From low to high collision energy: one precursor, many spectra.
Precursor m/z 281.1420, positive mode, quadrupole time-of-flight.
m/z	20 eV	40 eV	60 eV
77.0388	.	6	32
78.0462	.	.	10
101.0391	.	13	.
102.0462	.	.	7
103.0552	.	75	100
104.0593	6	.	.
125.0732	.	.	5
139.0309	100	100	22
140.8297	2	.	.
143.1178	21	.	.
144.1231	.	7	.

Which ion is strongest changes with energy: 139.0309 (C8H8Cl+) at the low end, 103.0552 (C8H7+) at the high end.
Which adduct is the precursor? [M+H]+. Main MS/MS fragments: 143.1178 C7H15N2O+, 139.0309 C8H8Cl+, 103.0552 C8H7+, 101.0391 C8H5+, 77.0388 C6H5+. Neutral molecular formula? C15H21ClN2O. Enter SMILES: CCC(N)C(=O)N(C1CC1)C(C)c1ccc(Cl)cc1.
